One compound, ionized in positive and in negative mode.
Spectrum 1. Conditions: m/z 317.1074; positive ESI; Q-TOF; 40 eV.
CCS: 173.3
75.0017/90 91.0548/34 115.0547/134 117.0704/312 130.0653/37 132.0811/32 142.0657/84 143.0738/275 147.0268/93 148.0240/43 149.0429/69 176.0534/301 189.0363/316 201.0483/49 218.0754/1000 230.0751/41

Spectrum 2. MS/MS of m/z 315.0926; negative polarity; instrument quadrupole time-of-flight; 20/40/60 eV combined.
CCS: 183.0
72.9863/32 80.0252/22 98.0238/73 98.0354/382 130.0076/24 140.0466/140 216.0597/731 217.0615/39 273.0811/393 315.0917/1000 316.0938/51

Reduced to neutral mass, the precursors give 316.1001 from 317.1074 as [M+H]+, 316.0999 from 315.0926 as [M-H]-.
{"formula": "C15H16N4O2S", "fragments": "from the [M+H]+ precursor, 230.0751 C12H12N3S+, 218.0754 C11H12N3S+, 201.0483 C11H9N2S+, 117.0704 C9H9+, 115.0547 C9H7+", "name": "2-acetamido-N-[5-(1-phenylcyclopropyl)-1,3,4-thiadiazol-2-yl]acetamide", "smiles": "CC(=O)NCC(=O)Nc1nnc(C2(c3ccccc3)CC2)s1"}
